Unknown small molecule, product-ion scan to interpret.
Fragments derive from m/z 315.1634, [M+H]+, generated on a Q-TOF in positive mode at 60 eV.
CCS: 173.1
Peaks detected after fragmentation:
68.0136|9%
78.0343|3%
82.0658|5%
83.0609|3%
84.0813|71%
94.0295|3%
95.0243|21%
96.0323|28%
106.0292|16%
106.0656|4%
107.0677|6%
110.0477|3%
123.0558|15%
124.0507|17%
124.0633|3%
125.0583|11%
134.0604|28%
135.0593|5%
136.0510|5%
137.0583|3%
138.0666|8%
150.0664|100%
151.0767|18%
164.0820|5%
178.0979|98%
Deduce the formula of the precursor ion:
C14H21F2N4O2+
List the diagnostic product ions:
84.0813 = tetrahydropyridinium (piperidine type)
Molecular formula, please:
C14H20F2N4O2
Ring/double-bond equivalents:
6
What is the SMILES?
CCOc1cc(N2CCCCC2C(=O)NCC(F)F)ncn1
